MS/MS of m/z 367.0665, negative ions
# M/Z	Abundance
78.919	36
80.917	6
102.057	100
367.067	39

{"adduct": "[M-H]-", "formula": "C16H21BrN2O3", "smiles": "CC(C(=O)O)N(C)C(=O)C(c1cccc(Br)c1)N1CCCC1", "instrument": "Bruker timsTOF Pro 2", "collision_energy": "stepped 20/40/60 eV", "ccs": "183.4"}
